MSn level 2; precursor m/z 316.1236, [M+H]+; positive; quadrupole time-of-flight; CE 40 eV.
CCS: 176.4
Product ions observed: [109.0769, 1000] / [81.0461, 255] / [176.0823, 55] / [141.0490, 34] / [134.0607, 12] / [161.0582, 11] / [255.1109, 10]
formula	C15H17N5OS
smiles	CCn1ccnc1CSc1nnc(-c2ccc(OC)cc2)[nH]1
